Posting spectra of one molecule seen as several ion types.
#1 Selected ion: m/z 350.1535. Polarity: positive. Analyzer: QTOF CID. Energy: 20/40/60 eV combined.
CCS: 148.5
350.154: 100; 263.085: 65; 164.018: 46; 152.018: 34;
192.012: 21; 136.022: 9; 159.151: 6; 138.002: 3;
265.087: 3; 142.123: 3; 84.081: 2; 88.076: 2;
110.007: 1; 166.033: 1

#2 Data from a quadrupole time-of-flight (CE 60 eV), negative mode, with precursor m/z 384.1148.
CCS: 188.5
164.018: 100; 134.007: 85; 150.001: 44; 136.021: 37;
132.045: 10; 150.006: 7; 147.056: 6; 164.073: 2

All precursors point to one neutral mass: 349.1462 from 350.1535 as [M+H]+, 349.1454 from 384.1148 as [M+Cl]-.
1. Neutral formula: C17H23N3O3S
2. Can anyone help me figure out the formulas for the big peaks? from the [M+H]+ precursor, 263.085 C13H15N2O2S+; 192.012 C9H6NO2S+; 164.018 C8H6NOS+; 152.018 C7H6NOS+; 136.022 C7H6NS+
3. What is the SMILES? CC(C)(CNC(=O)Cn1ccc(=O)c2sccc21)N1CCOCC1
